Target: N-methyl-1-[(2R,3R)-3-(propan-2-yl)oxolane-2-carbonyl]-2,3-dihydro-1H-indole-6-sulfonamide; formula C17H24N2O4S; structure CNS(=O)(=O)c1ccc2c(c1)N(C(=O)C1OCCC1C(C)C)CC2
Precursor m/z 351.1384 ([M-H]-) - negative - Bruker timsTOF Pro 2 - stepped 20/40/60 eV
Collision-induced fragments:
strong (>30%): 211.055 [C9H11N2O2S-] 351.140 [C17H23N2O4S-]
medium (5-30%): 93.997 [CH4NO2S-] 134.061 [C8H8NO-] 147.091 181.020 [C8H7NO2S-]
weak (<5%): 117.059 [C8H7N-] 130.052 172.111
Collision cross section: 185.2
